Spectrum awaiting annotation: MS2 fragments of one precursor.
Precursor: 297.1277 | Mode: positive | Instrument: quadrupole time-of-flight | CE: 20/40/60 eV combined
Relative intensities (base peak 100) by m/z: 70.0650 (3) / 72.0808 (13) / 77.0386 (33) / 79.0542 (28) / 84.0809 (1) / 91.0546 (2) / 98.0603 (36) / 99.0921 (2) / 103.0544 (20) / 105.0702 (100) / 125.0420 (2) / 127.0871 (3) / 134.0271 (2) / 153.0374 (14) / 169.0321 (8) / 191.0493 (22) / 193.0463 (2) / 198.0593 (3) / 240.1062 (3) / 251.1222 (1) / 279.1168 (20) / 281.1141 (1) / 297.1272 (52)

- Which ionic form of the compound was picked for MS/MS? [M+H]+
- Formula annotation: C14H20N2O3S
- Which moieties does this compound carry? amide; sulfonamide; benzene ring; pyrrolidine
- Any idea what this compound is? 2,5-dimethyl-N-[2-oxo-2-(pyrrolidin-1-yl)ethyl]benzene-1-sulfonamide
- Output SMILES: Cc1ccc(C)c(S(=O)(=O)NCC(=O)N2CCCC2)c1
